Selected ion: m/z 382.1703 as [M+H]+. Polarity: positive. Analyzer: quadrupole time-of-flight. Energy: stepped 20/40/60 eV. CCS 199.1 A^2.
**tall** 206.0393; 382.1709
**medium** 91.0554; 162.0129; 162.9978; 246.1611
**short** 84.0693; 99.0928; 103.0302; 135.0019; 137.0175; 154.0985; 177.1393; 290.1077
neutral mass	381.1623
precursor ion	C20H24N5OS+
fragments	246.1611 C14H20N3O+, 206.0393 C9H8N3OS+, 162.9978 C7H3N2OS+, 162.0129 C7H4N3S+, 137.0175 C6H5N2S+, 135.0019 C6H3N2S+, 99.0928 C5H11N2+, 91.0554 C7H7+
diagnostic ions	91.0554 = benzyl/tropylium
formula	C20H23N5OS
rdbe	12
groups	amide, tertiary amine, benzene ring, pyridine, piperazine, thiazole
smiles	O=C(NCCN1CCN(Cc2ccccc2)CC1)c1nc2cccnc2s1
